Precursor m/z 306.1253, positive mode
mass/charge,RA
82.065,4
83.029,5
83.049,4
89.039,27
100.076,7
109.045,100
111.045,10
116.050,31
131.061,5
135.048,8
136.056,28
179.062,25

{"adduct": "[M+H]+", "formula": "C15H16FN3O3", "fragments": "179.062 C9H8FN2O+; 136.056 C8H7FN+; 116.050 C8H6N+; 111.045 C6H7O2+; 109.045 C7H6F+", "smiles": "NC(=O)CCCCC(=O)Nc1nc(-c2ccccc2F)co1", "instrument": "Bruker timsTOF Pro 2", "collision_energy": "60 eV", "ccs": "168.2"}
